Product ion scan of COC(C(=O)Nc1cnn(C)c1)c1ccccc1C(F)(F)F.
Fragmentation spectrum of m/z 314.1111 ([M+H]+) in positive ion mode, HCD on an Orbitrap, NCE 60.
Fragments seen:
HIGH [over 30%]:
187.0663	193.0570	194.0709	214.0773
MID [5 to 30%]:
42.0337	132.0440	134.0396	150.0346	155.0298	205.0568	207.0725	254.0896
